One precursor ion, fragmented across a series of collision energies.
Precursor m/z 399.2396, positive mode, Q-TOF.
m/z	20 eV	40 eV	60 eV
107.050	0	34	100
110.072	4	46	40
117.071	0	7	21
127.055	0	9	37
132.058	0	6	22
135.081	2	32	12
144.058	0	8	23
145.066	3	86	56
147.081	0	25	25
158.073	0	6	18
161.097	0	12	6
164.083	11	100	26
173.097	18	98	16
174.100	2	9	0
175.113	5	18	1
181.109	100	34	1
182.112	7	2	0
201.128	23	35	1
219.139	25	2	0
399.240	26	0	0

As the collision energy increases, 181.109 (C8H13N4O+) gives way to 107.050 (C7H7O+) as the dominant ion.
Precursor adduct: [M+H]+
Assigned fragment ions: 219.139 C14H19O2+, 201.128 C14H17O+, 181.109 C8H13N4O+, 175.113 C12H15O+, 173.097 C12H13O+, 164.083 C8H10N3O+, 161.097 C11H13O+, 147.081 C10H11O+
Give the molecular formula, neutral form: C22H30N4O3
Which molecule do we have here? 3-({[4-(4-ethoxyphenyl)oxan-4-yl]methyl}amino)-1-(1-methyl-1H-pyrazol-4-yl)pyrrolidin-2-one
Propose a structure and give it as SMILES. CCOc1ccc(C2(CNC3CCN(c4cnn(C)c4)C3=O)CCOCC2)cc1
